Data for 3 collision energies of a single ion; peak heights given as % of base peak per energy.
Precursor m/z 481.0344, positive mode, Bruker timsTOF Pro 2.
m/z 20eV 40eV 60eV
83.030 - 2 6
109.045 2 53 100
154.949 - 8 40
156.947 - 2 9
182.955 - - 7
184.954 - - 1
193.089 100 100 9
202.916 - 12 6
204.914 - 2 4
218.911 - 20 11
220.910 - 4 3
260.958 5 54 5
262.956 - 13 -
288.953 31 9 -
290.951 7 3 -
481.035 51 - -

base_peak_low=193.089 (C9H10FN4+); base_peak_high=109.045 (C7H6F+)
1. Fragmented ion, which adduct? [M+H]+
2. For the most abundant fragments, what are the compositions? 288.953 C10H10BrO3S+; 260.958 C9H10BrO2S+; 218.911 C6H4BrO2S+; 202.916 C6H4BrOS+; 193.089 C9H10FN4+; 154.949 C6H4Br+; 109.045 C7H6F+
3. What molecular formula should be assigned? C19H18BrFN4O3S
4. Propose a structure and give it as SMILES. O=C(CCCS(=O)(=O)c1cccc(Br)c1)Nc1ncn(Cc2cccc(F)c2)n1
5. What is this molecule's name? 4-(3-bromobenzenesulfonyl)-N-{1-[(3-fluorophenyl)methyl]-1H-1,2,4-triazol-3-yl}butanamide
